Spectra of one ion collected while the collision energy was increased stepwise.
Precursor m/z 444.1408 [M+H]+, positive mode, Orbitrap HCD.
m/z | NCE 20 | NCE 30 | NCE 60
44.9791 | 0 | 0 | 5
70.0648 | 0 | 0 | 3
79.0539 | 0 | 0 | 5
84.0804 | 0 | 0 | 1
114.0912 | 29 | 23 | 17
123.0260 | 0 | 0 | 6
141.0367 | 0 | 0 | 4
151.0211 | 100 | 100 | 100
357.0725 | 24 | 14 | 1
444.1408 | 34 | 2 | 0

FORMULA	C22H25N3O3S2
SMILES	COc1ccc2sc(N(CCN3CCOCC3)C(=O)c3ccc(SC)cc3)nc2c1
